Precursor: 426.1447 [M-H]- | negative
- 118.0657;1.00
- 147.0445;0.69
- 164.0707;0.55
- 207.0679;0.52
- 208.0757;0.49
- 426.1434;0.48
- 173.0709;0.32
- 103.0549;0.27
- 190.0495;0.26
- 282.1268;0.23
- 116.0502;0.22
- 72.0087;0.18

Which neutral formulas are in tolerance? C25H21N3O4 (-2.9 ppm), C17H28ClF6NS (-3.6 ppm), C13H18F5N9O2 (+3.8 ppm), C28H23ClFN (+3.9 ppm); 89 CHNOPSFCl formulas within 5 ppm. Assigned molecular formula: C25H21N3O4. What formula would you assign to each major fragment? 190.0495 C10H8NO3-, 164.0707 C9H10NO2-, 147.0445 C9H7O2-, 118.0657 C8H8N-, 103.0549 C8H7-. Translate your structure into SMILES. O=C(Cn1nc(-c2ccc3ccccc3c2)ccc1=O)NC(Cc1ccccc1)C(=O)O. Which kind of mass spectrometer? Orbitrap ID-X, MSn scans merged into one pseudo-MS2. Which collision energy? NCE 20/30/40/60 merged.
